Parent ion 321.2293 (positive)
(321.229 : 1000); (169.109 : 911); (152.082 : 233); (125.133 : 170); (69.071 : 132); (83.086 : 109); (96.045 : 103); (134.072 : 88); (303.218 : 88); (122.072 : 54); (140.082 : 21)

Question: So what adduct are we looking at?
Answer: [M+H]+
Question: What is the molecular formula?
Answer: C17H28N4O2
Question: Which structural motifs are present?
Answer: amide
Question: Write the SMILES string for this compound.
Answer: CC1CC(C(=O)NCc2nnc(C3CCCO3)[nH]2)CC(C)(C)C1
Question: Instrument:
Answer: Bruker timsTOF Pro 2
Question: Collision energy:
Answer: 20/40/60 eV combined
Question: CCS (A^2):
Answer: 188.3
